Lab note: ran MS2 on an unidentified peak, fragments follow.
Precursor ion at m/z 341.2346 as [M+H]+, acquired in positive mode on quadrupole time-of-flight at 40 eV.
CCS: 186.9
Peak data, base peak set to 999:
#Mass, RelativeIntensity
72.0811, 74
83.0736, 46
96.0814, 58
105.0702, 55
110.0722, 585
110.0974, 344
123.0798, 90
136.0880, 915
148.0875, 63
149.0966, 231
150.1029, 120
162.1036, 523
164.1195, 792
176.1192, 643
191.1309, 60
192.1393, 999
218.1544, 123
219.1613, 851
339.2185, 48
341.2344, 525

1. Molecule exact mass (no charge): 340.2263
2. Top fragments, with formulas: 219.1613 C12H19N4+; 192.1393 C12H18NO+; 136.0880 C7H10N3+
3. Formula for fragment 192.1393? C12H18NO+
4. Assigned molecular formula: C20H28N4O
5. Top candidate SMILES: Cc1ccc(C)c(OCCN2CCCC(c3nnc4n3CCC4)C2)c1
6. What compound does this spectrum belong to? 1-[2-(2,5-dimethylphenoxy)ethyl]-3-{5H,6H,7H-pyrrolo[2,1-c][1,2,4]triazol-3-yl}piperidine
